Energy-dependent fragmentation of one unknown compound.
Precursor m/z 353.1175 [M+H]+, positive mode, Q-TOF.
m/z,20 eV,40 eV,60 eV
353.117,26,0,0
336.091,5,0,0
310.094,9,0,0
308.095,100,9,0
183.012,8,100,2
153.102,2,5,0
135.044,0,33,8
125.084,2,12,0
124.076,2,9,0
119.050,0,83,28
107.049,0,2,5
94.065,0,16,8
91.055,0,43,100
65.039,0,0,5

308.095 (C15H18NO4S+) dominates at low energy and 91.055 (C7H7+) at high energy.
1. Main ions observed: 308.095 C15H18NO4S+; 183.012 C8H7O3S+; 135.044 C8H7O2+; 125.084 C7H11NO+; 119.050 C8H7O+; 94.065 C6H8N+; 91.055 C7H7+
2. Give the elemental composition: C16H20N2O5S
3. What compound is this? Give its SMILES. NC(=O)C12CCOCC1CN(S(=O)(=O)c1cccc3c1OCC3)C2
